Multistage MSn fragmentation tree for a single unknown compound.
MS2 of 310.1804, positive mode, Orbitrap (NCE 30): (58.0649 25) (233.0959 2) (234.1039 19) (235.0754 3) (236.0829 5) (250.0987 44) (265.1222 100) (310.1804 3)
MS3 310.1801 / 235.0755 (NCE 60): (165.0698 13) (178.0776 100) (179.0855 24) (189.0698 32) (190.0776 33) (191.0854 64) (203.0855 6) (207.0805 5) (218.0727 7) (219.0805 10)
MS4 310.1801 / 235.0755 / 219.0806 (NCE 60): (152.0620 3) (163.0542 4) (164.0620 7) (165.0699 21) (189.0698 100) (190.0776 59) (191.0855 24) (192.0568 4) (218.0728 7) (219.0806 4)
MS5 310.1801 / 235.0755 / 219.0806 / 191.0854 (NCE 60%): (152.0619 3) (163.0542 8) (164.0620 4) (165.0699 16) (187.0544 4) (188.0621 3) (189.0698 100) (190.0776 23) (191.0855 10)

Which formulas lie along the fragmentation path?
C20H24NO2+, minus C4H13N gives C16H11O2+, minus O gives C16H11O+, minus CO gives C15H11+
1. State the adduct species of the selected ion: [M+H]+
2. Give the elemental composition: C20H23NO2
3. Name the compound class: Alkaloids and derivatives > 6,6a-secoaporphines
4. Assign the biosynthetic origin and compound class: Alkaloids > Tyrosine alkaloids > Aporphine alkaloids
5. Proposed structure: COc1cc(CCN(C)C)c2ccc3ccccc3c2c1OC
6. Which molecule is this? Atherosperminine
7. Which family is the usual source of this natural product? Annonaceae
